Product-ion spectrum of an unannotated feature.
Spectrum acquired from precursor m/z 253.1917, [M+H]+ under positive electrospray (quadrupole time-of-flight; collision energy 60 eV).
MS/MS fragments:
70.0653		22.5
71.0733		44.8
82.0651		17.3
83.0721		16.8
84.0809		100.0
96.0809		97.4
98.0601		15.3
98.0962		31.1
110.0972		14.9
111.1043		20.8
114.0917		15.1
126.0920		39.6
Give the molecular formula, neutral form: C14H24N2O2. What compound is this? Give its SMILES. O=C(NCC1CC1)C1CCCN(C2CCOC2)C1.
